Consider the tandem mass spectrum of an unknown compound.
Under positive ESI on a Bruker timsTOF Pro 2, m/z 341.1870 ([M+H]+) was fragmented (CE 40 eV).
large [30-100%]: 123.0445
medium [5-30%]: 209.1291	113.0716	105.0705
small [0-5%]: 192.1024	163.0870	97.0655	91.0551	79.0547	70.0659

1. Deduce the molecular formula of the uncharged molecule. C20H24N2O3
2. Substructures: amide; benzene ring; pyrrolidine; furan
3. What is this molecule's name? 3,5-dimethyl-N-[1-(3-phenylpropanoyl)pyrrolidin-3-yl]furan-2-carboxamide
4. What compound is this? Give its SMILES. Cc1cc(C)c(C(=O)NC2CCN(C(=O)CCc3ccccc3)C2)o1
